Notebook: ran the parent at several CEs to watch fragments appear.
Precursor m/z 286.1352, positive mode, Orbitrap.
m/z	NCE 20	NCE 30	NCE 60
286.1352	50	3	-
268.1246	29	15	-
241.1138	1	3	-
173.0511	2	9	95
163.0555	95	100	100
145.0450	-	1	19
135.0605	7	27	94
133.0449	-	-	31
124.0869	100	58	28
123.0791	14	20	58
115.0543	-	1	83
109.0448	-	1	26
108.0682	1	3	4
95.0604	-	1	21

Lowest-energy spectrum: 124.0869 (C6H10N3+) on top. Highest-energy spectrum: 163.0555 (C10H8FO+) on top.
Q: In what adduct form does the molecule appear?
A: [M+H]+
Q: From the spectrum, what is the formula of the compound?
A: C16H16FN3O
Q: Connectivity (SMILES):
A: Cc1cc(CNC(=O)C2CC2c2ccc(F)cc2)ncn1
